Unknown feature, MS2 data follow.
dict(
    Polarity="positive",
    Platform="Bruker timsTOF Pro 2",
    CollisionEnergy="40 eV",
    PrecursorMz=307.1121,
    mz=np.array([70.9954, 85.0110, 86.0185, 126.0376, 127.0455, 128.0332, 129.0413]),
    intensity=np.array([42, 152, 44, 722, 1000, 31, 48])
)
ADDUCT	[M+H]+
NEUTRAL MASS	306.1038
PRECURSOR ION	C15H19N2O3S+
FRAGMENTS	127.0455 C6H9NS+, 126.0376 C6H8NS+
FORMULA	C15H18N2O3S
RDBE	8
GROUPS	amide, methoxy, benzene ring, thiazole
SMILES	COCC(=O)Nc1ccc(OCc2sc(C)nc2C)cc1
